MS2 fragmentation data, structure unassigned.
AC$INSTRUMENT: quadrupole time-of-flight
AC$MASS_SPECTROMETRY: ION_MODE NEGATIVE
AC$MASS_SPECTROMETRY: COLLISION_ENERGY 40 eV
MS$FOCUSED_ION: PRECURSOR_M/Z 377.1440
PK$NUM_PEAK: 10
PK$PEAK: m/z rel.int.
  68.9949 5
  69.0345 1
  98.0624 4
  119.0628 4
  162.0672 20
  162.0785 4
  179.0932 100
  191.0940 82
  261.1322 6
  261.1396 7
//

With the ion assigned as [M+HCOO]-, the free molecule has mass 377.1440 - 44.9982 = 332.1458.
50 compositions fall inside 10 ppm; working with C14H19F3N4O2 (-0.6 ppm; RDBE 6).
Peak-by-peak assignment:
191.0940 C9H11N4O-, loss of C6H9F3O3
179.0932 C8H11N4O-, loss of C7H9F3O3
162.0672 C8H8N3O-, loss of C7H12F3NO3
98.0624 C5H8NO-, loss of C10H12F3N3O3
68.9949 CF3-, loss of C14H20N4O4
We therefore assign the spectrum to O=C(NC1CCc2[nH]ncc2C1)N1CCC(O)(C(F)(F)F)CC1, a compound of formula C14H19F3N4O2.
